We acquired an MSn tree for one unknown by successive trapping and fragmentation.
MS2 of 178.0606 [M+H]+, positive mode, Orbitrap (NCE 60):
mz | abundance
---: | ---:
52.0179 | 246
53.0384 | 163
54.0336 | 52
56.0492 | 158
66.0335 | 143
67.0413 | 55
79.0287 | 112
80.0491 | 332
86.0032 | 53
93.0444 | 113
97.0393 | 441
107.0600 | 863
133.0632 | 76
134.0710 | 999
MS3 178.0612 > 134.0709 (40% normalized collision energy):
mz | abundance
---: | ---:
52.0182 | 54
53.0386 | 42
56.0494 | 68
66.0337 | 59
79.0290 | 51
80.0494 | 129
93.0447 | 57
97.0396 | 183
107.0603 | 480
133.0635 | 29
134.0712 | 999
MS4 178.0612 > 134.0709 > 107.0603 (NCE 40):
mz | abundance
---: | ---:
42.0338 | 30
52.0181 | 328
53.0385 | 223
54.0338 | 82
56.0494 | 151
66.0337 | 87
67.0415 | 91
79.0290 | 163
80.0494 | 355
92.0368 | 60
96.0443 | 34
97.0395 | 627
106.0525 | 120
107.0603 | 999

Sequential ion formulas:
C8H8N3O2+ -(CO2)-> C7H8N3+ -(CHN)-> C6H7N2+
FORMULA	C8H7N3O2
NAME	2-methylimidazo[1,2-a]pyrazine-8-carboxylic acid
SMILES	Cc1cn2ccnc(C(=O)O)c2n1
